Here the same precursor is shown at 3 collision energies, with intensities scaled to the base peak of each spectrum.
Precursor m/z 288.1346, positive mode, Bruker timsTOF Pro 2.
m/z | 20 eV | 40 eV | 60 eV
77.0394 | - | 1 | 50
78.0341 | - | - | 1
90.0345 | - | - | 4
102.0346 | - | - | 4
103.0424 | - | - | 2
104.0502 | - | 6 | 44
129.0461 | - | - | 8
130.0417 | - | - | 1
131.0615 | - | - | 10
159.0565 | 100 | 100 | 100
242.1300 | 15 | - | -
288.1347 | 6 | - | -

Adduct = [M+H]+
Fragments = 242.1300 C14H16N3O+; 159.0565 C9H7N2O+; 131.0615 C8H7N2+; 104.0502 C7H6N+; 77.0394 C6H5+
Formula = C15H17N3O3
Smiles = Cn1nc(C(=O)NC(CC2CC2)C(=O)O)c2ccccc21
